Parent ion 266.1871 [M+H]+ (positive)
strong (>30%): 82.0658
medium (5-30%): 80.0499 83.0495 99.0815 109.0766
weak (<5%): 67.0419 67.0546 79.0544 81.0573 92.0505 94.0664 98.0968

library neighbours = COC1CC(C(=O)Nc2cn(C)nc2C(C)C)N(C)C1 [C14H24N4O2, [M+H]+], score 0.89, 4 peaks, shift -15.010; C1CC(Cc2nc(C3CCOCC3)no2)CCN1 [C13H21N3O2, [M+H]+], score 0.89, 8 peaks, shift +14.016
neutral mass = 265.1790
formula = C14H23N3O2
fragments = 99.0815 C6H11O+, 83.0495 C5H7O+, 82.0658 C5H8N+
smiles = COC1(c2noc(CC3CCNCC3)n2)CCCC1
instrument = Bruker timsTOF Pro 2
collision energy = 60 eV
ccs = 162.2
